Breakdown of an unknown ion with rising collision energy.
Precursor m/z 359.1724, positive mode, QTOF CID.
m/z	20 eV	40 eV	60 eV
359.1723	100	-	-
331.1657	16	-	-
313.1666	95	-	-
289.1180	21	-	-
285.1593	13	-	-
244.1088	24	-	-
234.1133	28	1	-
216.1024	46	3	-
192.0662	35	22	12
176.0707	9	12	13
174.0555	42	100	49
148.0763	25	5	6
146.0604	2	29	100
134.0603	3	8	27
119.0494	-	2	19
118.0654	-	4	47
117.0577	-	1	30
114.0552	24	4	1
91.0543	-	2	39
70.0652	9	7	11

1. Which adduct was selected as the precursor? [M+H]+
2. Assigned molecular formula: C18H22N4O4
3. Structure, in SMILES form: Cc1c(C(=O)N2CCCC2C(=O)O)nnn1-c1ccc(OC(C)C)cc1
